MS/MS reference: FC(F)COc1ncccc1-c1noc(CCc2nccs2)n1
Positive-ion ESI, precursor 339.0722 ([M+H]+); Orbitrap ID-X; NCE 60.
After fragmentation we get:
[112.0219, 999],
[98.0062, 353],
[140.0171, 240],
[58.9951, 216],
[116.0169, 104]
